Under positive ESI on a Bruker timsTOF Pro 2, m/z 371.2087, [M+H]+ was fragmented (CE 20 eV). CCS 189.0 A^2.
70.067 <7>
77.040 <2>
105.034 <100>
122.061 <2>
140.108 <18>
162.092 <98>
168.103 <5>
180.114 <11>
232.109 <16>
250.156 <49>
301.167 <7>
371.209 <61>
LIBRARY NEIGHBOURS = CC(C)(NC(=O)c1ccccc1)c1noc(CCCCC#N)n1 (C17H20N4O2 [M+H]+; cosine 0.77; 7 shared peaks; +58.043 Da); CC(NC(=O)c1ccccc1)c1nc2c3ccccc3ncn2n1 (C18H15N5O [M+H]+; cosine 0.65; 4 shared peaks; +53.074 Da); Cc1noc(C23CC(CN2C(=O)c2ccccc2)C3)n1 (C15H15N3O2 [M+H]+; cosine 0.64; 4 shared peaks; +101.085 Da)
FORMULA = C20H26N4O3
FRAGMENTS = 250.156 C13H20N3O2+, 162.092 C10H12NO+, 105.034 C7H5O+
GROUPS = amide, benzene ring, pyrrolidine
SMILES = C(C)(C)C(=O)N1CCCC1c1nc(C(C)(C)NC(=O)c2ccccc2)no1
